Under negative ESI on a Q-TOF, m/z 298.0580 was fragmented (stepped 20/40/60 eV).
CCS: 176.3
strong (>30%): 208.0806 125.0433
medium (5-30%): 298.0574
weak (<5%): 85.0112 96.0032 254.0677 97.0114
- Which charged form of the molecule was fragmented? [M-H]-
- Possible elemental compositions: C13H17NO3S2 (+1.0 ppm), C8H10ClN9O2 (+2.3 ppm), C10H15F2NO5S (+4.6 ppm), C13H12ClF2N3O (+5.3 ppm); 45 CHNOPSFCl formulas within 10 ppm
- Anyone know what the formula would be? C13H17NO3S2
- Assign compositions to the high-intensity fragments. 208.0806 C11H14NOS-, 125.0433 C7H9S-, 85.0112 C4H5S-
- Give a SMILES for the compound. CCc1cc(C(=O)NC2(C(=O)O)CCSC2)sc1C
